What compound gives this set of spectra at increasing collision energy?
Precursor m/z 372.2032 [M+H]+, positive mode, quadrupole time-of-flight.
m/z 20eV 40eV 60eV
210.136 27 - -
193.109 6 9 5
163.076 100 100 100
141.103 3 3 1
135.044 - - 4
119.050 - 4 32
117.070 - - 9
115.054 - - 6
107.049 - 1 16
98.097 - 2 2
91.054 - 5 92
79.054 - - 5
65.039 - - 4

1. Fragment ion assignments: 210.136 C9H16N5O+, 163.076 C10H11O2+, 119.050 C8H7O+, 107.049 C7H7O+, 91.054 C7H7+
2. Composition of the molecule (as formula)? C19H25N5O3
3. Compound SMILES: CC(NC(=O)N1CCCC(Cn2ccnn2)C1)c1ccc2c(c1)OCCO2
